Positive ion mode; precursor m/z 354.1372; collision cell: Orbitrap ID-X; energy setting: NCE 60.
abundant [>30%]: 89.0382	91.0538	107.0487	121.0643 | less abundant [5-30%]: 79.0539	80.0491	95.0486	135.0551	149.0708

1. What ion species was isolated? [M+H-H2O]+
2. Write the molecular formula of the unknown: C17H25NO6S
3. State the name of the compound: 2-{4-hydroxy-1-[3-(methoxymethyl)benzenesulfonyl]piperidin-4-yl}-2-methylpropanoic acid
4. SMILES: COCc1cccc(S(=O)(=O)N2CCC(O)(C(C)(C)C(=O)O)CC2)c1
